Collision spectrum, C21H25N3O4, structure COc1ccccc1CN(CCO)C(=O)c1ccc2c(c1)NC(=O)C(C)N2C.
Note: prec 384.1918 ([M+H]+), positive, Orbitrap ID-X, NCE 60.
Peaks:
strong (>30%): 91.0542 [C7H7+] 109.0648 [C7H9O+] 121.0648 [C8H9O+] 160.0631 [C9H8N2O+] 203.0816 [C11H11N2O2+]
medium (5-30%): 65.0386 [C5H5+] 93.0698 [C7H9+] 107.0491 [C7H7O+] 119.0604 [C7H7N2+] 175.0867 [C10H11N2O+] 192.0531 193.0973 [C10H13N2O2+]
